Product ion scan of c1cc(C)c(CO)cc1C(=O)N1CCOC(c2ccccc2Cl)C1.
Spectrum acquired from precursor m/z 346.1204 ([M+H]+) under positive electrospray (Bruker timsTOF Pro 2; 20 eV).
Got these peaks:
intense, above 30% of base peak	149.060 [C9H9O2+], 346.121 [C19H21ClNO3+]
moderate, 5-30%	193.087 [C11H13O3+], 241.079, 328.110 [C19H19ClNO2+]
faint, below 5%	146.118, 180.058 [C10H11ClN+], 243.095, 316.111 [C18H19ClNO2+]
CCS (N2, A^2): 179.9
